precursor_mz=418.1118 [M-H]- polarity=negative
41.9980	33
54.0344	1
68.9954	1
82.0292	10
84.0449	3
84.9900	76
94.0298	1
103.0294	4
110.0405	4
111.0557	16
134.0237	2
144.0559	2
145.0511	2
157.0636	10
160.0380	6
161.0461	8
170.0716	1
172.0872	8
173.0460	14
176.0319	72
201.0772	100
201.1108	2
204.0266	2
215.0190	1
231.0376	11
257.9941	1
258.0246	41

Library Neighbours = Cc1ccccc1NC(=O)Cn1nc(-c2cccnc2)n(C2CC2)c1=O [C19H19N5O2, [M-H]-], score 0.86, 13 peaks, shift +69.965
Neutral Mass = 419.1205
Formula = C19H16F3N5O3
Smiles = O=c1n(CC(=O)Nc2ccc(OC(F)(F)F)cc2)nc(-c2cccnc2)n1C1CC1
Instrument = Orbitrap ID-X
Collision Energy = NCE 60%
